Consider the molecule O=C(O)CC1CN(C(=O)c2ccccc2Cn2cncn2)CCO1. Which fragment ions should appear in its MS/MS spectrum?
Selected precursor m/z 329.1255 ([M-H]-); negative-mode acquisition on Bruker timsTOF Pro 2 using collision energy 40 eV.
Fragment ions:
m/e	Int.	label
68.025	407	C2H2N3-
131.061	999
157.053	42
158.060	31	C10H8NO-
158.072	36	C9H8N3-
184.052	76	C10H6N3O-
202.061	58
CCS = 190.3
